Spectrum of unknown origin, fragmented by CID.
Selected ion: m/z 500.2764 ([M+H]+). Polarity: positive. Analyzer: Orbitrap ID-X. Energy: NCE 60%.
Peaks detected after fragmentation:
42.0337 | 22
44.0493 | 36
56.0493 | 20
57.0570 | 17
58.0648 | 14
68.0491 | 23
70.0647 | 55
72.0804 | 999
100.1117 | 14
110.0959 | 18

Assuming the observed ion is [M+H]+, M is 500.2764 - 1.0073 = 499.2691 Da.
Of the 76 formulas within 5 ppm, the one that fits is C28H33N7O2 (-0.9 ppm, RDBE 16).
Breaking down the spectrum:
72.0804 C4H10N+, loss of C24H24N6O2
70.0647 C4H8N+, loss of C24H26N6O2
44.0493 C2H6N+, loss of C26H28N6O2
Annotated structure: osimertinib (C28H33N7O2), C=CC(=O)Nc1cc(Nc2nccc(-c3cn(C)c4ccccc34)n2)c(OC)cc1N(C)CCN(C)C
Compound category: N-alkylindoles
